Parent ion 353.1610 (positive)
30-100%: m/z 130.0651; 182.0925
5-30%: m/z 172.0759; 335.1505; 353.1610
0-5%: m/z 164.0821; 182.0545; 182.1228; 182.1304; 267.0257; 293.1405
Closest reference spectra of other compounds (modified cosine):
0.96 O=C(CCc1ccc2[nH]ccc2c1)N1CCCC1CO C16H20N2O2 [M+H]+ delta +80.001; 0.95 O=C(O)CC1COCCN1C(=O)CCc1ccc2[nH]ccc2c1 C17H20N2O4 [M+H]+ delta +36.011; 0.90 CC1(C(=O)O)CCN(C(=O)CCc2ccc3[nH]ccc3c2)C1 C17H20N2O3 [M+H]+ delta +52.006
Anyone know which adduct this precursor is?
[M+H]+
Best-fit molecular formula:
C19H20N4O3
Which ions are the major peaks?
335.1505 C19H19N4O2+; 182.0925 C8H12N3O2+; 172.0759 C11H10NO+; 130.0651 C9H8N+
Elucidated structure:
CC1Cn2nc(C(=O)O)cc2CN1C(=O)CCc1c[nH]c2ccccc12
Which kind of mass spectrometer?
Orbitrap ID-X
Which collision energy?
NCE 20
